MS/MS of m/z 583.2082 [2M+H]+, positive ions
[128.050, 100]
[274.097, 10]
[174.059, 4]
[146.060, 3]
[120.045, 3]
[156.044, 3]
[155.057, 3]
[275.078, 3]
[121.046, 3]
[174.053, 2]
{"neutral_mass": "291.1008", "formula": "C17H13N3O2", "smiles": "NC(=O)c1cccc(NC(=O)c2nccc3ccccc23)c1", "instrument": "Bruker timsTOF Pro 2", "collision_energy": "60 eV", "ccs": "227.4"}
